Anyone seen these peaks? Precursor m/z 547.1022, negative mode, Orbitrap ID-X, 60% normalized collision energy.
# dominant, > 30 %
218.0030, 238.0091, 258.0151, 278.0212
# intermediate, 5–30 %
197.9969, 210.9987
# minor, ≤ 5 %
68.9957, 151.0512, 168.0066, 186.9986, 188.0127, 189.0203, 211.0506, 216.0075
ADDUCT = [M-H]-
NEUTRAL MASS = 548.1095
FORMULA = C23H16F8N4O3
FRAGMENTS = 278.0212 C9H4F8N-, 258.0151 C9H3F7N-, 238.0091 C9H2F6N-, 218.0030 C9HF5N-, 68.9957 CF3-
GROUPS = amide, urea, benzene ring, pyridine, trifluoromethyl, aryl fluoride
SMILES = CNC(=O)c1cc(Oc2ccc(NC(=O)Nc3cc(C(F)(C(F)(F)F)C(F)(F)F)ccc3F)cc2)ccn1
NAME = APS6-45
